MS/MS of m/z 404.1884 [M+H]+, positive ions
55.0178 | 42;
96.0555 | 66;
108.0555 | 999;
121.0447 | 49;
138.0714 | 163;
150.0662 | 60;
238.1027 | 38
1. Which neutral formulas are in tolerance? C12H27F2N7O4S (-0.5 ppm), C23H22FN5O (+0.7 ppm), C15H26FN7O3S (+2.3 ppm), C22H26FNO5 (+4.0 ppm); 50 CHNOPSFCl formulas within 5 ppm
2. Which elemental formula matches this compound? C23H22FN5O
3. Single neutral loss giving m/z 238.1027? C7H10N4O
4. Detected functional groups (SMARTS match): amide; benzene ring; indole; pyrimidine; aryl fluoride
5. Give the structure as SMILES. O=C(CCNc1ncccn1)NCC(c1ccc(F)cc1)c1c[nH]c2ccccc12
6. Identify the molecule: N-(2-(4-fluorophenyl)-2-(1H-indol-3-yl)ethyl)-3-(2-pyrimidinylamino)propanamide
7. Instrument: Orbitrap ID-X
8. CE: NCE 60
